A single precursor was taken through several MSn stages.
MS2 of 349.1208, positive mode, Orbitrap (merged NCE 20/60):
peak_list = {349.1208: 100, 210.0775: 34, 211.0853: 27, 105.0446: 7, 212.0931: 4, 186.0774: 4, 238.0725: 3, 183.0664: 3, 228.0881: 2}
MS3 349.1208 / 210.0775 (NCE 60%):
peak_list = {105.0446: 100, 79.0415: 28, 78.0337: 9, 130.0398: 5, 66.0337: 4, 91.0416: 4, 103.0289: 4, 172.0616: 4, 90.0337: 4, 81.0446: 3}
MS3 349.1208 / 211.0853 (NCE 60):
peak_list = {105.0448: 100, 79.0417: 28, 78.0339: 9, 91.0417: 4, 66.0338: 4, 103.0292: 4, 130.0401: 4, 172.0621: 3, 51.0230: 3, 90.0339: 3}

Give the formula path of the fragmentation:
C18H14FN6O+, minus C7H6FNO gives C11H8N5+
C18H14FN6O+, minus C7H5FNO gives C11H9N5+
Question: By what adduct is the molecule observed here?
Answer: [M+H]+
Question: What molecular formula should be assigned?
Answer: C18H13FN6O
Question: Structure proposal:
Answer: Cc1c(C(=O)Nc2ccc(F)cc2)cnc2nc(-c3cccnc3)nn12
